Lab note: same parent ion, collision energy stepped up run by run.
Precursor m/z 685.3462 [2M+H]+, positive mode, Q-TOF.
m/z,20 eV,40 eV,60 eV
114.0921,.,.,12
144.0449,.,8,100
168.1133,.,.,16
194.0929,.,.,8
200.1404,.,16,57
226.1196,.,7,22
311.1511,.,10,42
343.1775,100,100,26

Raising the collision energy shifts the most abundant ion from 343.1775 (C18H23N4O3+) to 144.0449 (C9H6NO+).
1. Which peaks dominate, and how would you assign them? 343.1775 C18H23N4O3+; 311.1511 C17H19N4O2+; 226.1196 C10H16N3O3+; 200.1404 C9H18N3O2+; 168.1133 C8H14N3O+; 144.0449 C9H6NO+; 114.0921 C6H12NO+
2. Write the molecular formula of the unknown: C18H22N4O3
3. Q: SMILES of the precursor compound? COCCN1C(=O)NC2CN(C(=O)c3cc4ccccc4[nH]3)CCC21
